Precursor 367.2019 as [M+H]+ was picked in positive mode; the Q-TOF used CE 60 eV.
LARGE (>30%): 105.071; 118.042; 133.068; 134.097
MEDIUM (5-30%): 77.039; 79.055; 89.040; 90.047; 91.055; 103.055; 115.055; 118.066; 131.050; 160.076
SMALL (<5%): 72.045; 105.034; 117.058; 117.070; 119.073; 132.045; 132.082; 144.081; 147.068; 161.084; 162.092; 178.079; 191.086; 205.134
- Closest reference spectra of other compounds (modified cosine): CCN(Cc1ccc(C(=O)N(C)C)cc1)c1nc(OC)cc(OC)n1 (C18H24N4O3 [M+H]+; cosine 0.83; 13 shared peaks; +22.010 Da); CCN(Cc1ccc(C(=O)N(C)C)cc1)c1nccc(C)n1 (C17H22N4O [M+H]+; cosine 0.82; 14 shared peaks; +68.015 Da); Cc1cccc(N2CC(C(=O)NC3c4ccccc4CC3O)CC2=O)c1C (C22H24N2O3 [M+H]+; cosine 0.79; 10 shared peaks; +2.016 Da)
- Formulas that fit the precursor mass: C22H26N2O3 (+0.8 ppm), C13H31N6O2PS (-5.6 ppm), C18H32ClFO4 (-7.4 ppm); 51 CHNOPSFCl formulas within 10 ppm
- Determine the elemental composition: C22H26N2O3
- From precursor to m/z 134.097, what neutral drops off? C13H15NO3
- How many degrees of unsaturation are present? 11
- Connectivity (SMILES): CCN(Cc1ccc(C(=O)N(C)C)cc1)C(=O)C1OCCc2ccccc21
